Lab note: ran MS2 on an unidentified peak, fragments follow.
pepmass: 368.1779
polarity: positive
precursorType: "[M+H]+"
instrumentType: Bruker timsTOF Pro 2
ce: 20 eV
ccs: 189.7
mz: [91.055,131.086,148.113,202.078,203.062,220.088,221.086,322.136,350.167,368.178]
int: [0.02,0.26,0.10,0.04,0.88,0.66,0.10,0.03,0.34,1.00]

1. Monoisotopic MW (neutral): 367.1696
2. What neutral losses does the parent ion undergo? H2O (water) to 350.167
3. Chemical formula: C21H22FN3O2
4. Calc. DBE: 12
5. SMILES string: Cc1cc(C(=O)NC(CCO)Cc2ccccc2)nn1-c1ccc(F)cc1
